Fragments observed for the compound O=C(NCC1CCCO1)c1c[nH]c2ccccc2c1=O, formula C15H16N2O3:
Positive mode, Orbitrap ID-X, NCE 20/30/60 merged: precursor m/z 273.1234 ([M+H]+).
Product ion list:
67.054 = 12 C5H7+
85.065 = 28 C5H9O+
102.091 = 76 C5H12NO+
116.049 = 39 C8H6N+
128.049 = 13 C9H6N+
144.044 = 36 C9H6NO+
171.055 = 20 C10H7N2O+
172.040 = 47 C10H6NO2+
189.066 = 10 C10H9N2O2+
190.050 = 89
273.124 = 100 C15H17N2O3+
